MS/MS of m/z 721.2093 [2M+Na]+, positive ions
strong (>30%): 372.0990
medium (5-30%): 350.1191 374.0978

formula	C16H19N3O4S
instrument	Bruker timsTOF Pro 2
collision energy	20 eV
ccs	255.6
